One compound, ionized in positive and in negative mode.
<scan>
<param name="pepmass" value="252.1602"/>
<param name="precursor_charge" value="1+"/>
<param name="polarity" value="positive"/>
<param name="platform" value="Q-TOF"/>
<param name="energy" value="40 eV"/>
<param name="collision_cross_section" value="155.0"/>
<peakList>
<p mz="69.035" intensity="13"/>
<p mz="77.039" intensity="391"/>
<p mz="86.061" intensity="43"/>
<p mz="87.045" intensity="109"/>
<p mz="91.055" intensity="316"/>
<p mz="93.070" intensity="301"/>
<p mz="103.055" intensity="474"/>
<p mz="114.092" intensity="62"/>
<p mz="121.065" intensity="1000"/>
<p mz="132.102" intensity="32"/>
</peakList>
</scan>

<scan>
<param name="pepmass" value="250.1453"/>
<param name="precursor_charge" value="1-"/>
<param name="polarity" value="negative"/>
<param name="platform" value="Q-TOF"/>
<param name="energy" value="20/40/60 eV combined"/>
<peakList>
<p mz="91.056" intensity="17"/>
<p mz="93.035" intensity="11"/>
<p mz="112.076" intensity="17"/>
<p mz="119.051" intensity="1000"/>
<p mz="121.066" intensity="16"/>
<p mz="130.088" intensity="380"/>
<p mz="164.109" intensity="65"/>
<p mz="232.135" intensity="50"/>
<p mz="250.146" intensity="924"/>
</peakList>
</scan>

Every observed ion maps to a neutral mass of 251.1529 from 252.1602 as [M+H]+, 251.1526 from 250.1453 as [M-H]-.
Q: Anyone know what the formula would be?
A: C14H21NO3
Q: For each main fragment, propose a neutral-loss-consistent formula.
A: from the [M-H]- precursor, 232.135 C14H18NO2-, 164.109 C10H14NO-, 130.088 C6H12NO2-, 119.051 C8H7O-
Q: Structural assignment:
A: CCN(CCCC(=O)O)C(C)c1cccc(O)c1
